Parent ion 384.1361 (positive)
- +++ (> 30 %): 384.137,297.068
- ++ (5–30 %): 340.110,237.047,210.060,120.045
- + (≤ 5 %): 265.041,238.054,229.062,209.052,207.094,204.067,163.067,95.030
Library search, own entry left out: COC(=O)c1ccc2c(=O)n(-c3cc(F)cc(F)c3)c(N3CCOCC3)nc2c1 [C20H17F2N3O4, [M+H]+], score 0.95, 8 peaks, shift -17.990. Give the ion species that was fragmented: [M+H]+. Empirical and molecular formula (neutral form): C20H18FN3O4. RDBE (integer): 13. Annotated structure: COC(=O)c1ccc2c(=O)n(-c3cccc(F)c3)c(N3CCOCC3)nc2c1. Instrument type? Bruker timsTOF Pro 2. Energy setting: stepped 20/40/60 eV. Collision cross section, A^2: 190.5.
